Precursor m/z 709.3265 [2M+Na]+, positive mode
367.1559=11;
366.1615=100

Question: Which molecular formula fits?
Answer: C19H22FN3O2
Question: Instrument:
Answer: Bruker timsTOF Pro 2
Question: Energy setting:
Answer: stepped 20/40/60 eV
Question: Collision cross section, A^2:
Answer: 260.3
